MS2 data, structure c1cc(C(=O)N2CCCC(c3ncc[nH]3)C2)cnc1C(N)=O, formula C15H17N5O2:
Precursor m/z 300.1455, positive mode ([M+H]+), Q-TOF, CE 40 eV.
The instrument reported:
|mz|I|ion|
|:-:|:-:|:-:|
|78.035|7|C5H4N+|
|95.061|15|C5H7N2+|
|119.061|2|C7H7N2+|
|120.068|4|C7H8N2+|
|121.040|31|C6H5N2O+|
|121.076|5|C7H9N2+|
|122.083|3|C7H10N2+|
|133.077|2|C8H9N2+|
|135.092|26|C8H11N2+|
|146.060|3|C9H8NO+|
|149.035|64|C7H5N2O2+|
|150.103|5|C8H12N3+|
|159.092|4|C10H11N2+|
|161.072|3|C9H9N2O+|
|169.076|5|C11H9N2+|
|178.098|25|C9H12N3O+|
|187.087|17|C11H11N2O+|
|227.129|4|C13H15N4+|
|255.125|100|C14H15N4O+|
|300.146|7|C15H18N5O2+|
CCS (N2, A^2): 173.0
